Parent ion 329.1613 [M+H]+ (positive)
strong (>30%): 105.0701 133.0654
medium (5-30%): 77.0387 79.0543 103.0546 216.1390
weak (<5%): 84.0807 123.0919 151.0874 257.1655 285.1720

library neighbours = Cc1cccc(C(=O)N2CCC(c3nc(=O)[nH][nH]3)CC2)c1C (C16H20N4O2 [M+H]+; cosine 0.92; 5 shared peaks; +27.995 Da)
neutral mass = 328.1535
formula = C17H20N4O3
fragments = 216.1390 C14H18NO+, 133.0654 C9H9O+, 105.0701 C8H9+, 103.0546 C8H7+, 77.0387 C6H5+
rdbe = 10
smiles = Cc1ccc(C(=O)N2CCCC(n3cc(C(=O)O)nn3)C2)cc1C
name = 1-[1-(3,4-dimethylbenzoyl)piperidin-3-yl]-1H-1,2,3-triazole-4-carboxylic acid
instrument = Bruker timsTOF Pro 2
collision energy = stepped 20/40/60 eV
ccs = 181.6
